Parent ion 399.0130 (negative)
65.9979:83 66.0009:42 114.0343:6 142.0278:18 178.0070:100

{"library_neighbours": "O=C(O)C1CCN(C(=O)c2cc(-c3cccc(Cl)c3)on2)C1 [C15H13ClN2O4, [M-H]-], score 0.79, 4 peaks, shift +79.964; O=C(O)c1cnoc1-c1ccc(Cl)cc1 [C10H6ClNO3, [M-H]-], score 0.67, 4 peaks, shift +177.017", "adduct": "[M-H]-", "formula": "C18H10ClFN4O2S", "groups": "amide, benzene ring, aryl fluoride, aryl chloride", "smiles": "O=C(Nc1nc(-c2ccc(F)cc2)ns1)c1cc(-c2ccccc2Cl)on1", "name": "5-(2-chlorophenyl)-N-[3-(4-fluorophenyl)-1,2,4-thiadiazol-5-yl]-1,2-oxazole-3-carboxamide", "instrument": "Bruker timsTOF Pro 2", "collision_energy": "60 eV", "ccs": "196.4"}
